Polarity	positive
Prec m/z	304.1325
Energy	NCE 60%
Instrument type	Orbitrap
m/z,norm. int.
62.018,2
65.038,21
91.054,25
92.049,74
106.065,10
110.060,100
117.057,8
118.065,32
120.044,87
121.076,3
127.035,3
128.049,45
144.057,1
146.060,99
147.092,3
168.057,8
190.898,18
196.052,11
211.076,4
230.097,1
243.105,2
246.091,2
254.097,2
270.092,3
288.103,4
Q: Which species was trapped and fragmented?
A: [M+H]+
Q: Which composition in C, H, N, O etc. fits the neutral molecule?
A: C20H17NO2
Q: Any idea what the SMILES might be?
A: c12ccccc1c(C=Nc1cccc(C(C)=O)c1)c(OC)cc2
